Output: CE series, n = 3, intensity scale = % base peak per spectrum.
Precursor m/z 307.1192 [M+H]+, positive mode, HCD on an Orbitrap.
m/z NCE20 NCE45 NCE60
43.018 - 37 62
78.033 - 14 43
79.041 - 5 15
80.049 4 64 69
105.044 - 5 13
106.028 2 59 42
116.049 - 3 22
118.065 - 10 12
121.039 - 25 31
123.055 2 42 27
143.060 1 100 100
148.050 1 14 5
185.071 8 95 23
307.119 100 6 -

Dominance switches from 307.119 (C17H15N4O2+) to 143.060 (C9H7N2+) across the collision energy range.
Fragments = 185.071 C11H9N2O+, 148.050 C7H6N3O+, 143.060 C9H7N2+, 123.055 C6H7N2O+, 121.039 C6H5N2O+, 118.065 C8H8N+, 116.049 C8H6N+, 106.028 C6H4NO+
Formula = C17H14N4O2
Name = N'-[(5-acetyl-1H-indol-3-yl)methylene]isonicotinohydrazide
Smiles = CC(=O)c1ccc2[nH]cc(C=NNC(=O)c3ccncc3)c2c1
